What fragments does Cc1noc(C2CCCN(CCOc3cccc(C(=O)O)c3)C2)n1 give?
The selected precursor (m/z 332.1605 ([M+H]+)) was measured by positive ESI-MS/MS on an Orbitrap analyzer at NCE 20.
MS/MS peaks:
Mass, relative abundance, label
332.1603, 100, C17H22N3O4+
194.1287, 18, C10H16N3O+
314.1497, 10, C17H20N3O3+
248.1281, 7, C14H18NO3+
110.0963, 3, C7H12N+
276.1229, 2, 
